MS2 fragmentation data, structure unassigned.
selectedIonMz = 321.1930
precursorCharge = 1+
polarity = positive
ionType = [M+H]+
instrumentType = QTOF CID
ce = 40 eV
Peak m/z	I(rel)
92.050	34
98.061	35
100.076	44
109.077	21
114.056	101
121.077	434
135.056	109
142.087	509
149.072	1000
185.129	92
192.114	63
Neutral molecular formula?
C16H24N4O3
Translate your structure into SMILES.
Cc1cccc(NC(=O)CN(C)CCC(=O)N2CCOCC2)n1
